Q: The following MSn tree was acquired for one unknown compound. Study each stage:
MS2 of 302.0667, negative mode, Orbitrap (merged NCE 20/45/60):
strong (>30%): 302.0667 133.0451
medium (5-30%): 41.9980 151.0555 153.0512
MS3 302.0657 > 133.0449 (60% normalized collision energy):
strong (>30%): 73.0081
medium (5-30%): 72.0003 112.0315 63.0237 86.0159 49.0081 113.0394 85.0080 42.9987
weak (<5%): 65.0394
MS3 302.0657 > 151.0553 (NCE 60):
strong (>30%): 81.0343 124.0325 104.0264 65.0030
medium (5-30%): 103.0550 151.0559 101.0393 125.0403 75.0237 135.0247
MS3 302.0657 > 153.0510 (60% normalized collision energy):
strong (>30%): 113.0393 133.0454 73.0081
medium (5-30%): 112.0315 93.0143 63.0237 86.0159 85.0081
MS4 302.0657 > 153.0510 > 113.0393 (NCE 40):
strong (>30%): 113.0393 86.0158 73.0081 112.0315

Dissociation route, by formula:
C13H14F2NO3S- -(C4H8FNO3S)-> C9H6F-
C13H14F2NO3S- -(C4H7NO3S)-> C9H7F2- -(F2H2)-> C9H5-
1. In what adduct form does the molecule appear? [M-H]-
2. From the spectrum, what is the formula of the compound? C13H15F2NO3S
3. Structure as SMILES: CCCS(=O)(=O)NC(=O)c1cc(C2CC2)c(F)cc1F
